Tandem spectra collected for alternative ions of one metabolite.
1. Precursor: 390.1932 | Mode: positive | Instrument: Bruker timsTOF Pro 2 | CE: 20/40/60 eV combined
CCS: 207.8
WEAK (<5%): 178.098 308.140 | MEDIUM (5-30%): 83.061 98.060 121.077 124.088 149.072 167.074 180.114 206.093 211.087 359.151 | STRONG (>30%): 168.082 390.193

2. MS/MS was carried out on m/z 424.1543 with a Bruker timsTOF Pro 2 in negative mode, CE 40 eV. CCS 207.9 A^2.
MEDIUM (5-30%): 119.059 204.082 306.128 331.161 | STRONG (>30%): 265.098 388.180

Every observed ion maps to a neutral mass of 389.1859 from 390.1932 as [M+H]+, 389.1849 from 424.1543 as [M+Cl]-.
Write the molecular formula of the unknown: C22H23N5O2
Which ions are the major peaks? from the [M+H]+ precursor, 180.114 C9H14N3O+; 168.082 C12H10N+; 167.074 C12H9N+; 149.072 C8H9N2O+; 121.077 C7H9N2+
Assigned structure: CN1C(=O)CC(C(=O)NCc2ccc(-c3ccncc3)cc2)C1c1nccn1C
